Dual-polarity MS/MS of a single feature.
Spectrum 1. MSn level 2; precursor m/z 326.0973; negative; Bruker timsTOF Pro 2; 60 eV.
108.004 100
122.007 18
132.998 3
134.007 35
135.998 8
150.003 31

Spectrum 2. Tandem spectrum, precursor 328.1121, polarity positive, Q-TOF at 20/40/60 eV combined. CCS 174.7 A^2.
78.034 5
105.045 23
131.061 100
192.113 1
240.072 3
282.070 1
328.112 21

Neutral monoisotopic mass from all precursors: 327.1046 from 326.0973 as [M-H]-, 327.1048 from 328.1121 as [M+H]+.
Question: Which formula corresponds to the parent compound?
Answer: C17H17N3O2S
Question: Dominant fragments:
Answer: from the [M+H]+ precursor, 240.072 C14H12N2S+, 131.061 C8H7N2+
Question: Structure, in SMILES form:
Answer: c1cc(C(=O)NOCC)ccc1SCc1cn2ccccc2n1
Question: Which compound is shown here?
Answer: N-ethoxy-4-[({imidazo[1,2-a]pyridin-2-yl}methyl)sulfanyl]benzamide
